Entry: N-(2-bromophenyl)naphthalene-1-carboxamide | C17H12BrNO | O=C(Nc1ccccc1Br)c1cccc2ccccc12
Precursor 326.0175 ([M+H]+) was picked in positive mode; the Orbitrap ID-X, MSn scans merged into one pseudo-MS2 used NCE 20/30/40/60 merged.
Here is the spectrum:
51.0229	105
75.0228	68
77.0384	219
91.0414	49
95.0490	149
115.0540	46
126.0462	125
127.0540	367
128.0619	75
129.0697	145
145.0646	615
155.0489	999
169.9598	64
197.9548	48
326.0171	351
